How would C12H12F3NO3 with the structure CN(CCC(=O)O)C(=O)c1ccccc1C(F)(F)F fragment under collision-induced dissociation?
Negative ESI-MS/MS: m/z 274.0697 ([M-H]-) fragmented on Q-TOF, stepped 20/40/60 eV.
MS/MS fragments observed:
mz_array <- c(145.0274, 202.0488, 274.0704)
intensity_array <- c(1000, 428, 66)
assignment <- c("C7H4F3-", "C9H7F3NO-", "C12H11F3NO3-")
